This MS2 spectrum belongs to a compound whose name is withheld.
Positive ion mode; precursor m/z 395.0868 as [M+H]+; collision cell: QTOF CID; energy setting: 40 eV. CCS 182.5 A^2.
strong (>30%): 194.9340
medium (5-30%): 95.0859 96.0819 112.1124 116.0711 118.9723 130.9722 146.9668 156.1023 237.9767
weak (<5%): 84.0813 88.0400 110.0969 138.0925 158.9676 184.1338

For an [M+H]+ ion, the uncharged species has mass 395.0868 - 1.0073 = 394.0795 Da.
Only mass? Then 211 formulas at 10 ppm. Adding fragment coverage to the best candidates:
C11H24FN2O6PS2 -0.6 ppm, 93%
C11H20ClFN2O10 +1.2 ppm, 81%
C13H17ClF2N6O2S +1.3 ppm, 53%
C10H20FN2O11P +1.6 ppm, 81%
C15H23ClN2O4S2 +1.9 ppm, 94%
Consensus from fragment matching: C15H23ClN2O4S2 (+1.9 ppm error, RDBE 5).
Interpretation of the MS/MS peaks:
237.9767 C7H9ClNO2S2+, loss of C8H15NO2
194.9340 C5H4ClO2S2+, loss of C10H20N2O2
156.1023 C8H14NO2+, loss of C7H10ClNO2S2
130.9722 C5H4ClS+, loss of C10H20N2O4S
112.1124 C7H14N+, loss of C8H10ClNO4S2
96.0819 C6H10N+, loss of C9H14ClNO4S2
95.0859 C7H11+, loss of C8H13ClN2O4S2
Substructures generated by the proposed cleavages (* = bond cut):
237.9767 *C(C)NS(=O)(=O)c1cc(C)c(Cl)s1
194.9340 *S(=O)(=O)c1cc(C)c(Cl)s1
156.1023 *C1CCN(C(=O)OCC)CC1
130.9722 *c1cc(C)c(Cl)s1
The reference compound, c1(C)cc(S(=O)(=O)NC(C)C2CCN(C(=O)OCC)CC2)sc1Cl, has the formula C15H23ClN2O4S2.
